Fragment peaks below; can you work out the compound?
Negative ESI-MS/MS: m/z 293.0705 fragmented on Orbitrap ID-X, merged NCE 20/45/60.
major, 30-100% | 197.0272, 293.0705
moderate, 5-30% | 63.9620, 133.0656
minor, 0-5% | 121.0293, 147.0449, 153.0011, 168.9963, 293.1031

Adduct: [M-H]-
Neutral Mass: 294.0787
Precursor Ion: C12H13N4O3S-
Fragments: 197.0272 C9H9O3S-, 133.0656 C9H9O-, 63.9620 O2S-
Formula: C12H14N4O3S
Rdbe: 8
Groups: sulfonamide, benzene ring
Smiles: Cn1nncc1NS(=O)(=O)c1ccc2c(c1)CCCO2
